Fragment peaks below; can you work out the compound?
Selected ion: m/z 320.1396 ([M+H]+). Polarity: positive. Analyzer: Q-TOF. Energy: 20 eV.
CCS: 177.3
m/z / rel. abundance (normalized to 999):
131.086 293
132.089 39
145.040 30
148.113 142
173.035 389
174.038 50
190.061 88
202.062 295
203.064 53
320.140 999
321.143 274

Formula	C19H17N3O2
Smiles	O=C(c1n[nH]c(=O)c2ccccc12)N1CCC(c2ccccc2)C1
Name	4-(3-phenylpyrrolidine-1-carbonyl)-1,2-dihydrophthalazin-1-one
